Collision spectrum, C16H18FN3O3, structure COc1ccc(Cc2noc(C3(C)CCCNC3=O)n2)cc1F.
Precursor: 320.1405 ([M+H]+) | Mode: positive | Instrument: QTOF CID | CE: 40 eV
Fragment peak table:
69.070 2 C5H9+
77.039 6 C6H5+
84.081 11 C5H10N+
105.034 7 C7H5O+
109.045 2 C7H6F+
139.056 100 C8H8FO+
150.059 4 C8H7FN2+
165.055 3
176.039 6 C9H5FN2O+
181.078 5 C9H10FN2O+
192.034 3 C9H5FN2O2+
207.057 5 C10H8FN2O2+
